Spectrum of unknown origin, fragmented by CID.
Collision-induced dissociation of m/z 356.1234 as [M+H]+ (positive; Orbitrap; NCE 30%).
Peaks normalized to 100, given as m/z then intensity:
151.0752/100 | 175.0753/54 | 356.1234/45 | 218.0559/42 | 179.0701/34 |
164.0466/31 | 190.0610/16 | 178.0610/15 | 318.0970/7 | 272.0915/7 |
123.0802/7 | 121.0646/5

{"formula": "C18H17N3O5", "groups": "ketone, methoxy, benzene ring, pyridine", "smiles": "COc1ccc(OC)c(C(=O)Cn2cccc(-c3nc(C)no3)c2=O)c1"}
